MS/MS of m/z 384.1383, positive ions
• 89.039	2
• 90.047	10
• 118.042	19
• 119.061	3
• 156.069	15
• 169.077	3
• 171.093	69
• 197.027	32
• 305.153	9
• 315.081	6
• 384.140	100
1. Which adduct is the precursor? [M+H]+
2. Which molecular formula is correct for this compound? C20H21N3O3S
3. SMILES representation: c1ccc2[nH]c(C3CCCN3C(=O)c3cccc(CS(C)(=O)=O)c3)nc2c1
4. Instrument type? Bruker timsTOF Pro 2
5. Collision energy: stepped 20/40/60 eV
6. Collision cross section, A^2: 180.2
